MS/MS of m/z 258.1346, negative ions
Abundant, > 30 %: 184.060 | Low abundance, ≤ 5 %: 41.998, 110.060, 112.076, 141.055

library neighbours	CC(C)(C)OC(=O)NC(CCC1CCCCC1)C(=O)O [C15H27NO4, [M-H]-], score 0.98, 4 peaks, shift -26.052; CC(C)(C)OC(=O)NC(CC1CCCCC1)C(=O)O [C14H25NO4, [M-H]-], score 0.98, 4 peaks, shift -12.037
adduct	[M-H]-
formula	C12H21NO5
groups	carboxylic acid, carbamate
smiles	CC(C)(C)OC(=O)NC(C(=O)O)C1CCOCC1
instrument	Orbitrap ID-X
collision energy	NCE 20%
